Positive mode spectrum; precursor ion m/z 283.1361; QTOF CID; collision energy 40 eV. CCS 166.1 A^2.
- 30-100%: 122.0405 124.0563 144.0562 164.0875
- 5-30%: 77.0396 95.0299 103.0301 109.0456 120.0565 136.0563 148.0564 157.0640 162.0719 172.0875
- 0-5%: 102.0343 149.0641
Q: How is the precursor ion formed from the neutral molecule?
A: [M+H]+
Q: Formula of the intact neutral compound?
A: C16H15FN4
Q: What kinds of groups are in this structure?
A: aniline nitrogen, nitrile, benzene ring, pyridine, pyrrolidine, aryl fluoride
Q: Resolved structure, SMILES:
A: N#Cc1ccc(NC2CCN(c3ccccc3F)C2)nc1
